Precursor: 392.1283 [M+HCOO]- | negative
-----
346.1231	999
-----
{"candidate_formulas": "C17H21N3O3S (-0.8 ppm), C10H21N9OS2 (-2.7 ppm), C17H19ClFN5 (-3.5 ppm), C9H20ClF2N7O3 (+4.8 ppm); 36 CHNOPSFCl formulas within 5 ppm", "formula": "C17H21N3O3S", "fragments": "346.1231 C17H20N3O3S-", "rdbe": "9", "smiles": "Cn1cc(S(=O)(=O)N2CCCCC2)cc1C(=O)Nc1ccccc1", "name": "1-METHYL-N-PHENYL-4-(PIPERIDINE-1-SULFONYL)-1H-PYRROLE-2-CARBOXAMIDE", "instrument": "Orbitrap ID-X", "collision_energy": "15% (normalized)"}
